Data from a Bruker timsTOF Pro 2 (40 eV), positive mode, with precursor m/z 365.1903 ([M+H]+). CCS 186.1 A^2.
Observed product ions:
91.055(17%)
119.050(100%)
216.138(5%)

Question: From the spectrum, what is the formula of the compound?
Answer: C19H28N2O3S
Question: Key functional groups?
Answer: amide, sulfonamide, benzene ring
Question: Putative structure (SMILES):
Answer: CS(=O)(=O)N(C1CCC1)C1CCCN(C(=O)c2cccc(C)c2)CC1
Question: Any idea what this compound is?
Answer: N-cyclobutyl-N-[1-(3-methylbenzoyl)azepan-4-yl]methanesulfonamide
